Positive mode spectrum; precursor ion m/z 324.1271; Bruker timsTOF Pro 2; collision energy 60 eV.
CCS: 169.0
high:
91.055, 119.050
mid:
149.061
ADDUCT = [M+H]+
FORMULA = C16H21NO4S
FRAGMENTS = 149.061 C9H9O2+, 119.050 C8H7O+, 91.055 C7H7+
SMILES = COC(=O)c1ccccc1CN(C1CC1)C1CCS(=O)(=O)C1
